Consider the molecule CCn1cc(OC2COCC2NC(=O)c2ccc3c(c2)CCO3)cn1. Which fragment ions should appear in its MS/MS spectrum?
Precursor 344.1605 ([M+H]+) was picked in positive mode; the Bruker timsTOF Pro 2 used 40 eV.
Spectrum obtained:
S, >30%	147.045 [C9H7O2+]
M, 5-30%	91.055 [C7H7+], 119.050 [C8H7O+]
W, <5%	216.103 [C13H14NO2+]
CCS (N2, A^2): 180.7
